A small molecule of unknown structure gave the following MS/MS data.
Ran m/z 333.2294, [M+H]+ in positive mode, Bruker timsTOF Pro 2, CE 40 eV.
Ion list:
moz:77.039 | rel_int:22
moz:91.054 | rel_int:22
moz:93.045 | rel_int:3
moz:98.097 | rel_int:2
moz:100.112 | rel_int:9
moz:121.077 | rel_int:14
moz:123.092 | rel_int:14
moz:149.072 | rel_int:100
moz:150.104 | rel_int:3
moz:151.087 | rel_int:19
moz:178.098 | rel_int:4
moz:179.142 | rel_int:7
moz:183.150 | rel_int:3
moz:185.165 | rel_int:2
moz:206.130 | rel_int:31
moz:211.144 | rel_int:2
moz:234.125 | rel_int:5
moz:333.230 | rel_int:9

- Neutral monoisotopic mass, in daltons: 332.2212
- Calculated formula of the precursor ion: C18H29N4O2+
- What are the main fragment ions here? 206.130 C11H16N3O+, 151.087 C8H11N2O+, 149.072 C8H9N2O+, 123.092 C7H11N2+, 121.077 C7H9N2+
- Annotation, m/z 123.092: C7H11N2+
- Loss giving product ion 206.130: C7H13NO
- Molecular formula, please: C18H28N4O2
- Calculate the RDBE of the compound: 7
- Substructure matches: amide
- Give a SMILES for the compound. CCc1cc(C(=O)N(CC)CC(=O)N2CCCCCC2)c(C)nn1
